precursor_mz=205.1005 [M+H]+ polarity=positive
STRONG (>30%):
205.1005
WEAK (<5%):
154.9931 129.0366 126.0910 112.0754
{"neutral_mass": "204.0932", "formula": "C8H16N2O2S", "smiles": "C1CS(=N)(=O)CCC12CNCCO2", "instrument": "Orbitrap ID-X", "collision_energy": "NCE 15%"}
